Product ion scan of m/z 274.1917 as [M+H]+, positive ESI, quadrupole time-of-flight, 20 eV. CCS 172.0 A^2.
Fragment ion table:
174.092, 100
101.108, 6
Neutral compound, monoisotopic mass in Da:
273.1841
Predicted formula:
C16H23N3O
Which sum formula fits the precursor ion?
C16H24N3O+
Structure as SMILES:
CC(NCC1CCNC1)c1ccc2c(c1)CCC(=O)N2
